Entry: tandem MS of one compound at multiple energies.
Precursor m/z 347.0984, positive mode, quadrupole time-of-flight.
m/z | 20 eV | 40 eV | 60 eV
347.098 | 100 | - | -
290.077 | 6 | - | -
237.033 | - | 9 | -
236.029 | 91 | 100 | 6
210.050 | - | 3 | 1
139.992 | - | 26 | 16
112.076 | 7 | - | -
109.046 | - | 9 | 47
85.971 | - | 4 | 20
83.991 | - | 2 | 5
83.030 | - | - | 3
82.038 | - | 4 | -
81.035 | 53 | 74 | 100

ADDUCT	[M+H]+
FRAGMENTS	236.029 C10H7FN3OS+; 139.992 C4H2N3OS+; 109.046 C7H6F+
FORMULA	C16H15FN4O2S
SMILES	c1(Cc2cccc(F)c2)nnc(NC(=O)N(C)Cc2ccco2)s1
